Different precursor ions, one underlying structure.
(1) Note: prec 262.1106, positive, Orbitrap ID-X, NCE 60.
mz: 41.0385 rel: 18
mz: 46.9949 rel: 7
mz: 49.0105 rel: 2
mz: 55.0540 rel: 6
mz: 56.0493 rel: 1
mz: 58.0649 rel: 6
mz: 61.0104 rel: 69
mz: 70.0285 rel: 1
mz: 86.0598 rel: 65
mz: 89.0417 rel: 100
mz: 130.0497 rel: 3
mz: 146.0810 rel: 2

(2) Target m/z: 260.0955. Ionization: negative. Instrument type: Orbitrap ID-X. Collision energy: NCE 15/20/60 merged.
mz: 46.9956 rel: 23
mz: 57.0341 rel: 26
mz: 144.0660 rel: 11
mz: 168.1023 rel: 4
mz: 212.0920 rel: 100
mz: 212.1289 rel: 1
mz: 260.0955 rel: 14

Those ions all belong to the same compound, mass 261.1033 from 262.1106 as [M+H]+, 261.1028 from 260.0955 as [M-H]-.
formula	C11H19NO4S
fragments	from the [M+H]+ precursor, 89.0417 C4H9S+, 86.0598 C4H8NO+, 61.0104 C2H5S+, 46.9949 CH3S+, 41.0385 C3H5+
smiles	CSCC(C)C(=O)N1CCOCC1CC(=O)O
